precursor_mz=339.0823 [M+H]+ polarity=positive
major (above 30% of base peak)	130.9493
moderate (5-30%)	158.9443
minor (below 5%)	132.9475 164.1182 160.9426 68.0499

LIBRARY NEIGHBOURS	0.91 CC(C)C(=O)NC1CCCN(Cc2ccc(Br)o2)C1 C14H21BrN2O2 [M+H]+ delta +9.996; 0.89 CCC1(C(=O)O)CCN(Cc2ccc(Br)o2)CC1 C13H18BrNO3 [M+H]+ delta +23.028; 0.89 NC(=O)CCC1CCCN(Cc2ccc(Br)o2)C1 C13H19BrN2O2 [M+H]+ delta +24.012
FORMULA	C14H19BrN4O
PRECURSOR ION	C14H20BrN4O+
GROUPS	secondary amine, furan, aryl bromide
NAME	N-[(5-bromofuran-2-yl)methyl]-2-(propan-2-yl)-5H,6H,7H,8H-[1,2,4]triazolo[1,5-a]pyridin-8-amine
SMILES	C1CCC(NCc2ccc(Br)o2)c2nc(C(C)C)nn21
INSTRUMENT	Bruker timsTOF Pro 2
COLLISION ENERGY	60 eV
CCS	166.2
